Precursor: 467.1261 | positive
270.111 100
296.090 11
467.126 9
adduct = [M+H]+
neutral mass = 466.1174
formula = C22H21F3N2O4S
precursor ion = C22H22F3N2O4S+
fragments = 270.111 C14H15F3NO+
rdbe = 12
class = Benzenoids > Benzene and substituted derivatives > Anilides
name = Esaxerenone
smiles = c1cccc(-c2c(C)c(C(=O)Nc3ccc(S(C)(=O)=O)cc3)cn2CCO)c1C(F)(F)F
instrument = Orbitrap ID-X
collision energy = 20% (normalized)
